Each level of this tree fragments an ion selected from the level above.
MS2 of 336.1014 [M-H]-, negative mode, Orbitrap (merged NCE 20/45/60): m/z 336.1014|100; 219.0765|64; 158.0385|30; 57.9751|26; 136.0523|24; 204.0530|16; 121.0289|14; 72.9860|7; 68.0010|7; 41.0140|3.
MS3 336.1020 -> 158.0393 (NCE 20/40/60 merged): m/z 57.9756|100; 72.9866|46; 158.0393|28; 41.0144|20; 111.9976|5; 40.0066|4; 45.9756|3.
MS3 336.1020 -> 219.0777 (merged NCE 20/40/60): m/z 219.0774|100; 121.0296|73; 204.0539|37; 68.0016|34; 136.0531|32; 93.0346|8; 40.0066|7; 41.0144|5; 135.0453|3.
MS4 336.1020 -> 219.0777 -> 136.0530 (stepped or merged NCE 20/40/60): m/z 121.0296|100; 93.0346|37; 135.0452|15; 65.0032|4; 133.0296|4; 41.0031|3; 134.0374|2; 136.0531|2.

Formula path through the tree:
C15H18N3O4S- -(C10H10O3)-> C5H8N3OS-
Formula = C15H19N3O4S
Smiles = CCOCc1nnc(NC(=O)Cc2ccc(OC)c(OC)c2)s1
Name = 2-(3,4-dimethoxyphenyl)-N-[5-(ethoxymethyl)-1,3,4-thiadiazol-2-yl]acetamide
